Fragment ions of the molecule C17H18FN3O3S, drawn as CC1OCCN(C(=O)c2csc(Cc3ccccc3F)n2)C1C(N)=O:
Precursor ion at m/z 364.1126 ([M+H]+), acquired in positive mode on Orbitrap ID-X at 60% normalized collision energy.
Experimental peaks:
Intense (over 30%)	152.009	238.033
Moderate (5 to 30%)	109.045	192.028
Faint (up to 5%)	165.017	191.020
